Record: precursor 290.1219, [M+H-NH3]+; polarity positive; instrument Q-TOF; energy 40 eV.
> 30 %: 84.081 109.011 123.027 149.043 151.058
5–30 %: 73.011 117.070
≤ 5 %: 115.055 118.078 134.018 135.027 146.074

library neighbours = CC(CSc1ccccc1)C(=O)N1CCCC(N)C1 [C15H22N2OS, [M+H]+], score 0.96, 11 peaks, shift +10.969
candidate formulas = C24H18 (+1.1 ppm), C16H22N2O2S (+3.2 ppm), C14H24FO4P (+5.1 ppm), C17H23O3P (+8.8 ppm), C13H18N6O3 (-9.4 ppm); 33 CHNOPSFCl formulas within 10 ppm
formula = C16H22N2O2S
smiles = CC(CSc1ccccc1)C(=O)N1CCCCC1C(N)=O
